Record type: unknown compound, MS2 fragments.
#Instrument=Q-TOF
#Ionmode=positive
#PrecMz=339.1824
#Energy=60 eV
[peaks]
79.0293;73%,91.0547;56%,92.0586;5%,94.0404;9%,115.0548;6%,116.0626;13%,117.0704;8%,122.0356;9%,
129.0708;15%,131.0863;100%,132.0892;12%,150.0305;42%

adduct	[M+H]+
formula	C19H22N4O2
smiles	CC(C)c1ccc2c(c1)C(NC(=O)c1nccnc1C(N)=O)CCC2
name	N2-[(1R)-7-(propan-2-yl)-1,2,3,4-tetrahydronaphthalen-1-yl]pyrazine-2,3-dicarboxamide
